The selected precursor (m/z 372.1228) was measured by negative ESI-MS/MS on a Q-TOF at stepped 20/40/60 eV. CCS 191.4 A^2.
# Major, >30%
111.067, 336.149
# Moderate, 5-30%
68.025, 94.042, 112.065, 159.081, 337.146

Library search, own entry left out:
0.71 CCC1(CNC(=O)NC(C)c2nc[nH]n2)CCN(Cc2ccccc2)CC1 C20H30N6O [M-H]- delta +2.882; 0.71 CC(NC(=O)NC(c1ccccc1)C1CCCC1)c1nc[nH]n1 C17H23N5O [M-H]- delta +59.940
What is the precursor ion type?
[M+Cl]-
Deduce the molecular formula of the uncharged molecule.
C18H19N5O2
Which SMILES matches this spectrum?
c1nc(C(C)NC(=O)NCc2ccc(Oc3ccccc3)cc2)n[nH]1
